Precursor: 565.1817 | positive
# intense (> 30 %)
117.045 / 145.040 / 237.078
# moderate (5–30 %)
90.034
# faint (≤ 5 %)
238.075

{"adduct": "[2M+H]+", "formula": "C13H10N6O2", "precursor_ion": "C26H21N12O4+", "fragments": "90.034 C6H4N+", "groups": "amide; benzene ring; pyridine", "smiles": "O=C(Nc1cnccc1O)c1cccc(-n2cnnn2)c1", "instrument": "Bruker timsTOF Pro 2", "collision_energy": "60 eV", "ccs": "229.0"}
